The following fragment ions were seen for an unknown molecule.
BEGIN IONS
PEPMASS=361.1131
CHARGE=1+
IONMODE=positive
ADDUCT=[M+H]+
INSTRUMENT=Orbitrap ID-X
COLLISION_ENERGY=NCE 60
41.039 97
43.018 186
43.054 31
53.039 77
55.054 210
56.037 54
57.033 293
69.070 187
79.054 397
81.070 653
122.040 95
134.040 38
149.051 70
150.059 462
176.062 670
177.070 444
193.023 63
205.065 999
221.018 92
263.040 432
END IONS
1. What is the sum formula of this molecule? C17H17FN4O2S
2. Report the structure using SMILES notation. O=c1c2nnc(SCC3CCCOC3)n2ccn1-c1ccc(F)cc1
